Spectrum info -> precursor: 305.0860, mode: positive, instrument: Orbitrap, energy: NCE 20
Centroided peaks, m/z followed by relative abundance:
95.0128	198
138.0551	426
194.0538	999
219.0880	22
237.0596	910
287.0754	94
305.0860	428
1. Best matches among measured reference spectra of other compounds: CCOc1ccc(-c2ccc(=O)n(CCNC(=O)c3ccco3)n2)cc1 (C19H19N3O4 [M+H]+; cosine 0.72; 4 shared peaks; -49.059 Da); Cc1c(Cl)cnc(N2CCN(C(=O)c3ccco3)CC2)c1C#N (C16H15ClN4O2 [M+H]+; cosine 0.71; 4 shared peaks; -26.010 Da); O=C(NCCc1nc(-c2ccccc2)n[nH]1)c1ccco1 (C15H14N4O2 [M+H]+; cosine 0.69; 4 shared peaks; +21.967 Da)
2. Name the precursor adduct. [M+H]+
3. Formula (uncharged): C11H11F3N4O3
4. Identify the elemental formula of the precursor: C11H12F3N4O3+
5. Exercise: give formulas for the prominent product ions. 287.0754 C11H10F3N4O2+; 237.0596 C7H8F3N4O2+; 194.0538 C6H7F3N3O+; 138.0551 C7H8NO2+; 95.0128 C5H3O2+
6. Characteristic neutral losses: H2O (water) to 287.0754
7. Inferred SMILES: C(F)(F)(F)c1nn(CCNC(=O)c2ccco2)c(=O)n1C
